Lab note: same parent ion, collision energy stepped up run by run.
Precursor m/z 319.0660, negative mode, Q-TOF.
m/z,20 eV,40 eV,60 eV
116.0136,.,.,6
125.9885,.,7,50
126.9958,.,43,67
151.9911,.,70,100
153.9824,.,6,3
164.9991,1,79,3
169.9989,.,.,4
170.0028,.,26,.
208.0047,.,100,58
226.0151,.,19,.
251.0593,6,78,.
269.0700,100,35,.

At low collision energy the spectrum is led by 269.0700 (C12H14ClN2O3-); at high energy, 151.9911 (C7H3ClNO-) takes over.
1. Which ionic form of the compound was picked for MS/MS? [M-H]-
2. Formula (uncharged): C13H15ClF2N2O3
3. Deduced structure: CC(C)C(NC(=O)c1cc(Cl)ccc1OC(F)F)C(N)=O
